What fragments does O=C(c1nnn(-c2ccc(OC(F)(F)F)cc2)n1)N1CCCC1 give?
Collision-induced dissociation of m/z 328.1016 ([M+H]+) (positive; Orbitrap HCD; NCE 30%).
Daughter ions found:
**Tall, over 30%** 98.0600 [C5H8NO+]
**Medium, 5 to 30%** 55.0542 [C4H7+], 70.0651 [C4H8N+], 72.0807 [C4H10N+], 176.0319, 247.0326
**Short, up to 5%** 229.0221
